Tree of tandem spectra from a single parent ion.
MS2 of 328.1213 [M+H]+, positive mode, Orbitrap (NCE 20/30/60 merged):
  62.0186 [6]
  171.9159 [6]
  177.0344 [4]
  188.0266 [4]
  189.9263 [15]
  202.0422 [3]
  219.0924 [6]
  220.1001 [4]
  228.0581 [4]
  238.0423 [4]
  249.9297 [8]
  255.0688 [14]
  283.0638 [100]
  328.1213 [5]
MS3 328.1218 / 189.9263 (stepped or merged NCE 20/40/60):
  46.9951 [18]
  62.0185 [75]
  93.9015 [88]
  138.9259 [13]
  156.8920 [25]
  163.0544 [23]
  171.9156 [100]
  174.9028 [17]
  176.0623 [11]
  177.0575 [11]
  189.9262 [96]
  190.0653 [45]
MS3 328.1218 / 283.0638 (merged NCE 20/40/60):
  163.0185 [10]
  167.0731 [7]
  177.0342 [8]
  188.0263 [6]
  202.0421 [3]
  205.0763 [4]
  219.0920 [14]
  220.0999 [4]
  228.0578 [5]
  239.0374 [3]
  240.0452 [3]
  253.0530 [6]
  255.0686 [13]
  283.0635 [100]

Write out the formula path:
C18H19ClN3O+, minus C2H7N gives C16H12ClN2O+
What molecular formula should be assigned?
C18H18ClN3O
State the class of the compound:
Aminoquinolines and derivatives
Enter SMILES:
CCNCc1cc(Nc2ccnc3cc(Cl)ccc23)ccc1O
Compound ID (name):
desethylamodiaquine
